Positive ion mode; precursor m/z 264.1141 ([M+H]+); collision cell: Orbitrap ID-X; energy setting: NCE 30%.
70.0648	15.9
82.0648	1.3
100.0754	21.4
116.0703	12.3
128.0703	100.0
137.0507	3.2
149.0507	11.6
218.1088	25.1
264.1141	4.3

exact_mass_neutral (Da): 263.1070. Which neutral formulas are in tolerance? C13H14FN3O2 (-0.7 ppm), C15H18ClNO (-3.3 ppm), C16H13N3O (+3.7 ppm), C8H17F4N3S (-4.2 ppm); 9 CHNOPSFCl formulas within 5 ppm. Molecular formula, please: C13H14FN3O2. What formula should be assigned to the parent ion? C13H15FN3O2+. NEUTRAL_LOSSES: CH2O2 (formic acid (or H2O + CO)) to 218.1088. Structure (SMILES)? C1CCC(C(=O)O)N1Cc1nc2c(F)cccc2[nH]1. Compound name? (2R)-1-[(4-fluoro-1H-1,3-benzodiazol-2-yl)methyl]pyrrolidine-2-carboxylic acid.
